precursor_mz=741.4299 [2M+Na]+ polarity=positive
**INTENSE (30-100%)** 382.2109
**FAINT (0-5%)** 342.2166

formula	C20H29N3O3
fragments	382.2109 C20H29N3NaO3+, 342.2166 C20H28N3O2+
rdbe	8
smiles	CNC(=O)C1(COC)CCCN1C(=O)c1cccc(CN2CCCC2)c1
instrument	Bruker timsTOF Pro 2
collision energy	60 eV
ccs	274.4
